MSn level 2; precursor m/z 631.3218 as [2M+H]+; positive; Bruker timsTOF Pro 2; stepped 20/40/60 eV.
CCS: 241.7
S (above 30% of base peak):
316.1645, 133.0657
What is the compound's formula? C17H21N3O3
Interpreted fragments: 316.1645 C17H22N3O3+, 133.0657 C9H9O+
Predicted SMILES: Cc1ccc(C(=O)NCc2nnc(C3CCCOC3)o2)c(C)c1
